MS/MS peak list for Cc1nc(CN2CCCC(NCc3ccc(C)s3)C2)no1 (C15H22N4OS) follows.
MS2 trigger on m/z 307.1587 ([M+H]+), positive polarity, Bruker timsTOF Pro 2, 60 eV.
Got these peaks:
Peak m/z;Relative intensity
67.0543;8
77.0386;20
78.0463;16
85.0103;3
96.0808;6
111.0266;100
CCS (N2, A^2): 170.4
